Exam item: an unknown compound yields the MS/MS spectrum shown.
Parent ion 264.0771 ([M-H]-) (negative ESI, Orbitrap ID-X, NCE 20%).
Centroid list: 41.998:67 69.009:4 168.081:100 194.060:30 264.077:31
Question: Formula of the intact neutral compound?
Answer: C15H11N3O2
Question: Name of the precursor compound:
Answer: DHODH-IN-11
Question: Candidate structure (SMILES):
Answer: N#CC(=NO)C(=O)Nc1ccc(-c2ccccc2)cc1
